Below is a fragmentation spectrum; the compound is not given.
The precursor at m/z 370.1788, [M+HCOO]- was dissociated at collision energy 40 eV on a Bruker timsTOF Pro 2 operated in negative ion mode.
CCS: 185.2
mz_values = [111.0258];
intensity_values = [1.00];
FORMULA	C16H24FN3O3
SMILES	CC(NC(N)=O)C(=O)NC(COc1ccccc1F)C(C)(C)C
